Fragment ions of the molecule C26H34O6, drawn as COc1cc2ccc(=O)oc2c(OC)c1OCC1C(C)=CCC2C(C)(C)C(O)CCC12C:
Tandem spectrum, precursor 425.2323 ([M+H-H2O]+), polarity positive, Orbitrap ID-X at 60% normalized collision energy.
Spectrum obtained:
mz: 223.060, int: 34 C11H11O5+
mz: 208.037, int: 23 C10H8O5+
mz: 190.026, int: 37 C10H6O4+
mz: 133.101, int: 69 C10H13+
mz: 121.101, int: 23 C9H13+
mz: 119.085, int: 54 C9H11+
mz: 109.101, int: 56 C8H13+
mz: 105.070, int: 45 C8H9+
mz: 95.085, int: 100 C7H11+
mz: 93.070, int: 26 C7H9+
mz: 81.070, int: 31 C6H9+
mz: 67.054, int: 41 C5H7+
